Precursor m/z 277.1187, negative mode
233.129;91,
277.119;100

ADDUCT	[M-H]-
CANDIDATE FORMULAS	C8H19N6O3P (+1.3 ppm), C12H20F2N2OS (-1.7 ppm), C14H18N2O4 (-2.4 ppm); 9 CHNOPSFCl formulas within 5 ppm
FORMULA	C14H18N2O4
NEUTRAL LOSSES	CO2 (carbon dioxide) to 233.129
SMILES	COCc1cncc(C(=O)N2CCCC(C(=O)O)C2)c1
INSTRUMENT	Orbitrap ID-X
COLLISION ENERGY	NCE 20%
